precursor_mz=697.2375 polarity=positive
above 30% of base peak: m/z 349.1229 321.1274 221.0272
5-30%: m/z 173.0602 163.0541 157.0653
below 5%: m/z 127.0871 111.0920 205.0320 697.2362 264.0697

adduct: [2M+H]+
formula: C17H20N2O4S
smiles: c1cccc2c(OC)ccc(S(=O)(=O)N3CCNC(=O)C3CC)c12
instrument: Bruker timsTOF Pro 2
collision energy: 20/40/60 eV combined
ccs: 256.4
